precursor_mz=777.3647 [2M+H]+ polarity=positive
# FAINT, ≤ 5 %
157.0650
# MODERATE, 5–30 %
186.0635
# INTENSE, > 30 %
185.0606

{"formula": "C24H24N2O3", "precursor_ion": "C48H49N4O6+", "fragments": "185.0606 C12H9O2+", "smiles": "c12ccccc1c(C(=O)NCC1CC(=O)N(C)C1c1ccccc1)ccc2OC", "instrument": "Bruker timsTOF Pro 2", "collision_energy": "60 eV", "ccs": "277.5"}
